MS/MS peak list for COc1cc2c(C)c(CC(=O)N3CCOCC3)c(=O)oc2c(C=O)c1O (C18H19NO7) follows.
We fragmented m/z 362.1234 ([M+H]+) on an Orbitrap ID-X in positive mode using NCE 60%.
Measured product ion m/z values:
88.0757 3
176.0469 15
191.0340 6
204.0419 3
217.0499 4
219.0653 100
235.0602 33
247.0601 73
